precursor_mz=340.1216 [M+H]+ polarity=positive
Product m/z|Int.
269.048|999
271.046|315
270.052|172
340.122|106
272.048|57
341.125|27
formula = C19H18ClN3O
neutral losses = C4H9N (pyrrolidine) to 269.048
smiles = N#Cc1ccccc1CNc1ccc(Cl)cc1C(=O)N1CCCC1
instrument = Bruker timsTOF Pro 2
collision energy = 20 eV
ccs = 178.3
